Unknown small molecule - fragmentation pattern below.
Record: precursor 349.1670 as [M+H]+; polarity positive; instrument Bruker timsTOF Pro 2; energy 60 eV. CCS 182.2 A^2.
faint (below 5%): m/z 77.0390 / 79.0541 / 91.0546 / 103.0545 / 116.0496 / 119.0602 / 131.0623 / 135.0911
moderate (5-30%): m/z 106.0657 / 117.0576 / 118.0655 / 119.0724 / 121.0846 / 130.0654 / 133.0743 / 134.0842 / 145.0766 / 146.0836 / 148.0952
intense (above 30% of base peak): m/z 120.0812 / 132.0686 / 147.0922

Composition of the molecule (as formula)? C20H20N4O2
Which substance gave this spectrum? 1-[7-({[3-(3-methylphenyl)-1,2,4-oxadiazol-5-yl]methyl}amino)-2,3-dihydro-1H-indol-1-yl]ethan-1-one
Q: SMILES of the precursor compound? CC(=O)N1CCc2cccc(NCc3nc(-c4cccc(C)c4)no3)c21
